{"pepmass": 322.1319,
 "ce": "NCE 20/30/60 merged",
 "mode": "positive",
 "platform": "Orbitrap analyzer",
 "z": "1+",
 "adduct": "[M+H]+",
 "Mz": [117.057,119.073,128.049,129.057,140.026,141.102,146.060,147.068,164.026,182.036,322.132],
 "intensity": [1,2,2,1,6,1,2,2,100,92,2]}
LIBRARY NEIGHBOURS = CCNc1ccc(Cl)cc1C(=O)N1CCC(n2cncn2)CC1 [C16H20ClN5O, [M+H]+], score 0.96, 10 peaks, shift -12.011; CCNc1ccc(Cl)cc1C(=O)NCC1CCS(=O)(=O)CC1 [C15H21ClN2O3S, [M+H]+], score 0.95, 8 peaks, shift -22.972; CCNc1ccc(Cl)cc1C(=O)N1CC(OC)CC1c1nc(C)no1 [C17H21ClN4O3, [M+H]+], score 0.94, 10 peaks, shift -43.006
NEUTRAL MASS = 321.1244
FORMULA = C16H20ClN3O2
FRAGMENTS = 182.036 C9H9ClNO+; 164.026 C9H7ClN+; 140.026 C7H7ClN+
SMILES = N1(C2CC2)CCN(C(=O)c2cc(Cl)ccc2NCC)CC1=O
